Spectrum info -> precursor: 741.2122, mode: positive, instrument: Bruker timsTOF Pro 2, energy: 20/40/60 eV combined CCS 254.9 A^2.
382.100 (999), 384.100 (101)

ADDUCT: [2M+Na]+
FORMULA: C18H18FN3O2S
